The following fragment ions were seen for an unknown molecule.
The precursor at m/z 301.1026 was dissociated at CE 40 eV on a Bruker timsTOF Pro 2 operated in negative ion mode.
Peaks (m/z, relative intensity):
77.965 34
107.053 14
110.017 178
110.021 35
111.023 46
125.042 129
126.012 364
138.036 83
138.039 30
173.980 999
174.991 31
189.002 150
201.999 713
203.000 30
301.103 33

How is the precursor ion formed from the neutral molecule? [M-H]-
Monoisotopic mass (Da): 302.1100
Key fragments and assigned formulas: 201.999 C7H5FNO3S-, 189.002 C7H6FO3S-, 110.017 C6H3FO-
From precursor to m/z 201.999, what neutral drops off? C6H13N
What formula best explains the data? C13H19FN2O3S
Compute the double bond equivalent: 5
Anyone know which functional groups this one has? methoxy, secondary amine, sulfonamide, benzene ring, piperidine, aryl fluoride
Annotated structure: COc1ccc(S(=O)(=O)NCC2CCCCN2)cc1F
